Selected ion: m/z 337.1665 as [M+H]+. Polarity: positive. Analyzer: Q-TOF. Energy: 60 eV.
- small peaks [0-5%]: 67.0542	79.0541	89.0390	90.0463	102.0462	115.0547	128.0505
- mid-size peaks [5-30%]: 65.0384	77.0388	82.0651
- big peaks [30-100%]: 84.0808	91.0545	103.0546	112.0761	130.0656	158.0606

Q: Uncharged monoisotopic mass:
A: 336.1586
Q: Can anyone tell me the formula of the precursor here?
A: C19H21N4O2+
Q: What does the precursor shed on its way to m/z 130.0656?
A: C10H13N3O2
Q: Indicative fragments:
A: 77.0388 = phenyl
Q: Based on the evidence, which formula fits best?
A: C19H20N4O2
Q: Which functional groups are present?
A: amide; benzene ring; pyrrolidine; pyrazole
Q: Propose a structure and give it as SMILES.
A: n1(CC2CCCN2C(=O)c2cc(-c3ccc(C)cc3)no2)cccn1
